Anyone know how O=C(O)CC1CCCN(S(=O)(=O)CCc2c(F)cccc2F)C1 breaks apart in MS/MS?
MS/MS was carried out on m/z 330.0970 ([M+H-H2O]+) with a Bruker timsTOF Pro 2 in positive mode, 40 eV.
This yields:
75.0229 0.03
96.0809 0.05
101.0387 0.30
121.0452 0.45
126.0919 0.04
141.0515 1.00
266.1352 0.05
